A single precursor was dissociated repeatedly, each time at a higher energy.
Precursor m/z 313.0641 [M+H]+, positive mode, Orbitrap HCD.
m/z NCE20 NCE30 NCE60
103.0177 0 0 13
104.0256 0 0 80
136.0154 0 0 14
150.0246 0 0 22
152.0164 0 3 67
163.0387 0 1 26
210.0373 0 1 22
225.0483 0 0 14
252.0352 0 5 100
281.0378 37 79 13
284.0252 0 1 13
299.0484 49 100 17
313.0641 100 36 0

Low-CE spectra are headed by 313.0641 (C16H13N2O3S+); high-CE spectra are headed by 252.0352 (C14H8N2OS+).
{"formula": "C16H12N2O3S", "smiles": "COC(=O)c1ccc(C(=O)Nc2ccc3scnc3c2)cc1"}
